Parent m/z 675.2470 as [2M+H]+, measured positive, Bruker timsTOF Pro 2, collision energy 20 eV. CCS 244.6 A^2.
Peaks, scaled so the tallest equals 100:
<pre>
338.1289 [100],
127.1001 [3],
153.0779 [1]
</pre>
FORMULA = C14H19N5O3S
SMILES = CCOC(=O)c1sc(NC(=O)NCCCc2nc[nH]n2)cc1C
NAME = ethyl 3-methyl-5-({[3-(1H-1,2,4-triazol-3-yl)propyl]carbamoyl}amino)thiophene-2-carboxylate
